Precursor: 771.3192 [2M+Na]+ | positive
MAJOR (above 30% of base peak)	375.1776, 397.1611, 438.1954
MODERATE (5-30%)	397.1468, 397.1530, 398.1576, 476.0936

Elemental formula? C20H26N2O3S. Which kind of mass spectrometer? Bruker timsTOF Pro 2. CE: stepped 20/40/60 eV. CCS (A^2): 258.0.
